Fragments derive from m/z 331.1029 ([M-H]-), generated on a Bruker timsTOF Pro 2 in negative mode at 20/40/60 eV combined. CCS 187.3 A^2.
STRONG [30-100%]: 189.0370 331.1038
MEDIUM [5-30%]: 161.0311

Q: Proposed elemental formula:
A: C19H16N4S
Q: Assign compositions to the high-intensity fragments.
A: 189.0370 C9H7N3S-
Q: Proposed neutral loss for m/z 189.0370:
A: C10H8N
Q: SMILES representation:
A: Cc1ccc(-c2nnc(SCc3cccc4cccnc34)[nH]2)cc1
